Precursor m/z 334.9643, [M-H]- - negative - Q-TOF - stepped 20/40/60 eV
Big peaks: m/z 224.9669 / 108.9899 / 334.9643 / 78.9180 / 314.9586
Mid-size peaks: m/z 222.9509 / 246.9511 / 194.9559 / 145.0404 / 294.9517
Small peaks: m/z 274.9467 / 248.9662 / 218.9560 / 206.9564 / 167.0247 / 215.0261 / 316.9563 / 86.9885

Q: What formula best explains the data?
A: C11H8BrF3N2O2
Q: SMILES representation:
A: O=C1CN(C(=O)CC(F)(F)F)c2cc(Br)ccc2N1
Q: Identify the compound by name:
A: 6-bromo-4-(3,3,3-trifluoropropanoyl)-1,2,3,4-tetrahydroquinoxalin-2-one
